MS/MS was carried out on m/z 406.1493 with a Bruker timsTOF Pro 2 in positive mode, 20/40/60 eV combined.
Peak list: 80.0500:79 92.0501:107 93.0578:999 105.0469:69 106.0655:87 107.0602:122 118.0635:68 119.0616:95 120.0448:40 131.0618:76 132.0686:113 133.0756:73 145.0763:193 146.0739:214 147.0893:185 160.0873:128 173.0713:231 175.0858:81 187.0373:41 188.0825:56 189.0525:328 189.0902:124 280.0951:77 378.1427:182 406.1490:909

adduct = [M+H]+
formula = C19H18F3N5O2
smiles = Cc1c(C(=O)NCc2cccc(OCC(F)(F)F)c2)nnn1Cc1ccncc1
name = 5-methyl-1-[(pyridin-4-yl)methyl]-N-{[3-(2,2,2-trifluoroethoxy)phenyl]methyl}-1H-1,2,3-triazole-4-carboxamide
